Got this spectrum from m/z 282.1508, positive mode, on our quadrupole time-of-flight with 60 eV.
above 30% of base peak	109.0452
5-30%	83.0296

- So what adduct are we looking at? [M+H]+
- Formulas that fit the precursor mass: C15H20FNO3 (+2.9 ppm), C15H23NO2S (-5.1 ppm), C8H23N7S2 (-7.5 ppm), C10H23N3O4S (+9.2 ppm), C13H20ClN5 (+10.0 ppm); 17 CHNOPSFCl formulas within 10 ppm
- Predicted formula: C15H20FNO3
- Any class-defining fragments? 109.0452 = fluorobenzyl
- What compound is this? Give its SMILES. CCC(C(=O)NC(C)C(C)C(=O)O)c1ccc(F)cc1
